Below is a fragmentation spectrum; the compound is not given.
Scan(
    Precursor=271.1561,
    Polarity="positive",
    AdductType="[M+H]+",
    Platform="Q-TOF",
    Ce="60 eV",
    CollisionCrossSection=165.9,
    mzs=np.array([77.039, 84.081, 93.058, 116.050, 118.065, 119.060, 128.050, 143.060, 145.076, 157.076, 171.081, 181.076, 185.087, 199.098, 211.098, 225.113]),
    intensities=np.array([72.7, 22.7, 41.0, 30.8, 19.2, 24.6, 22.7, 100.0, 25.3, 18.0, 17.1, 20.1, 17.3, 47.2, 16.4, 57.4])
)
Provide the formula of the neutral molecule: C15H18N4O. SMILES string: OC1CCCN(c2cc(Nc3ccccc3)ncn2)C1.
